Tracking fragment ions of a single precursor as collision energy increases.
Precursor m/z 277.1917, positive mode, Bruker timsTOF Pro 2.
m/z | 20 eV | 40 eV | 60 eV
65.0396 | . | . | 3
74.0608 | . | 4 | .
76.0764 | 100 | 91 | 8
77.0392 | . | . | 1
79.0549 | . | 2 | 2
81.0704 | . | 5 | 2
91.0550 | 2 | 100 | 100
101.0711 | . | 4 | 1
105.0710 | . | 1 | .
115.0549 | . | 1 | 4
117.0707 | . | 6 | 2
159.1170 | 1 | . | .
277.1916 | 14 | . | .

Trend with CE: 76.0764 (C3H10NO+) dominant early, 91.0550 (C7H7+) dominant late.
ADDUCT	[M+H]+
FRAGMENTS	91.0550 C7H7+; 76.0764 C3H10NO+
FORMULA	C16H24N2O2
SMILES	CN(CCO)C(=O)NC1CCC(Cc2ccccc2)C1
